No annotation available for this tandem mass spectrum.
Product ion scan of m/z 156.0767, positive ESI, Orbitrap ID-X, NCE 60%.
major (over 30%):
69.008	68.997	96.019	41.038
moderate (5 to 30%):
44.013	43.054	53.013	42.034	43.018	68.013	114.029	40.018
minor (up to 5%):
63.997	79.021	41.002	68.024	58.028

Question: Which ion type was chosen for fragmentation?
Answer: [M+H]+
Question: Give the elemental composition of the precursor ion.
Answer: C6H10N3O2+
Question: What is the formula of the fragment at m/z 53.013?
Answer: C2HN2+
Question: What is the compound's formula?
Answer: C6H9N3O2
Question: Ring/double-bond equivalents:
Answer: 4
Question: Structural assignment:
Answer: C(C)(C)n1cc(C(=O)O)nn1
